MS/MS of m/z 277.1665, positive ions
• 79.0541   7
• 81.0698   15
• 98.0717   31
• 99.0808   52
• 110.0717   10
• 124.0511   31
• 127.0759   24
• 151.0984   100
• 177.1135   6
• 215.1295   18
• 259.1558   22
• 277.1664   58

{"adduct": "[M+H]+", "candidate_formulas": "C14H20N4O2 (+2.2 ppm), C14H28OS2 (+3.9 ppm), C13H25ClN2O2 (-4.5 ppm), C9H20F4N4O (+6.9 ppm), C13H24O6 (+7.0 ppm); 8 CHNOPSFCl formulas within 10 ppm", "formula": "C14H20N4O2", "smiles": "Cc1cc(NC(=O)C2CCCOC2C)nn1CCC#N", "instrument": "Bruker timsTOF Pro 2", "collision_energy": "20/40/60 eV combined", "ccs": "167.5"}
